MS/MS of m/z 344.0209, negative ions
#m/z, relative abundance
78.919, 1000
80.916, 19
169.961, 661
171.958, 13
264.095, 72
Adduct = [M-H]-
Formula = C16H13BrFN3
Fragments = 264.095 C16H11FN3-, 169.961 C6H5BrN-, 78.919 Br-
Smiles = c1cc(Br)ccc1NCc1c[nH]nc1-c1ccc(F)cc1
Instrument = Bruker timsTOF Pro 2
Collision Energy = 40 eV
Ccs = 175.7
